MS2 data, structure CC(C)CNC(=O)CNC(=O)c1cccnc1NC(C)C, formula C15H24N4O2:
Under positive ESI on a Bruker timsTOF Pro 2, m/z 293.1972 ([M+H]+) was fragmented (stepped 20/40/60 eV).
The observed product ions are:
145.076:100 163.087:76 293.198:49 192.114:39 121.040:37 93.045:26 220.109:19 123.055:7 150.066:6 104.049:6 178.062:5 78.034:4 103.029:4 118.065:3 144.068:3 251.151:3
CCS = 180.0
